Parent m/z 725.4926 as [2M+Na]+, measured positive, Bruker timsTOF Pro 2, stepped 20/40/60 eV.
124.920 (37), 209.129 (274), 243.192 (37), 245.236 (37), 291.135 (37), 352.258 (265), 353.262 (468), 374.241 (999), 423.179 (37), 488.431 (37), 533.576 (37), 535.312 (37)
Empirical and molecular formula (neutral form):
C19H33N3O3
Which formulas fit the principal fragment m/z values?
209.129 C11H17N2O2+
Groups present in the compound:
lactam; urea; piperidine
Tentative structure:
N(CCOC1CCCCC1)C(=O)N1CCC(N2CCCCC2=O)CC1
